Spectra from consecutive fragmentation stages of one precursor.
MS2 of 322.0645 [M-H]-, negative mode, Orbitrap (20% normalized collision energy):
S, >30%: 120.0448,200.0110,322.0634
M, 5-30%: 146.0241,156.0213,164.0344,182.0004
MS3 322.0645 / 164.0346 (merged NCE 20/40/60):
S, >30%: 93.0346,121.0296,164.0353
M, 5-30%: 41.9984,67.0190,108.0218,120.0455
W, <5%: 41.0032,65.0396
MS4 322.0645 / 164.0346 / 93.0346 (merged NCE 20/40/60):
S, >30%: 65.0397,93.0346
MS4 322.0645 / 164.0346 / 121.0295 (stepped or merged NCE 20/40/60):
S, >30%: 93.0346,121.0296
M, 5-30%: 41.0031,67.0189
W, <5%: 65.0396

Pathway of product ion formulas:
C16H14ClFNO3-, minus C8H8ClF gives C8H6NO3-, minus C2HNO2 gives C6H5O-
C16H14ClFNO3-, minus C8H8ClF gives C8H6NO3-, minus CHNO gives C7H5O2-
Provide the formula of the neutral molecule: C16H15ClFNO3
SMILES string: O=C(NCc1ccc(Cl)c(O)c1)OCCc1ccc(F)cc1
Name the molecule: 4-FLUOROPHENETHYL 4-CHLORO-3-HYDROXYBENZYLCARBAMATE
